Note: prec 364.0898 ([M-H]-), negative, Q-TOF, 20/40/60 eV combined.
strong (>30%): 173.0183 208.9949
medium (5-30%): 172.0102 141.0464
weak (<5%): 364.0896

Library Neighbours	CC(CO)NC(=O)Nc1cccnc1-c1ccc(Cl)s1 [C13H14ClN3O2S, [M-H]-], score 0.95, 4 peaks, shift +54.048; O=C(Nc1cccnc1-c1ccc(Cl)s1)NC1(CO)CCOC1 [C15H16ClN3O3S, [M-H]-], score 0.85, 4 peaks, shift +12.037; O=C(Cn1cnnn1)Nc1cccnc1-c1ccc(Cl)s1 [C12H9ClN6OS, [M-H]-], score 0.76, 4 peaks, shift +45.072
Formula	C17H20ClN3O2S
Smiles	O=C(Nc1cccnc1-c1ccc(Cl)s1)NC1CCC(CO)CC1
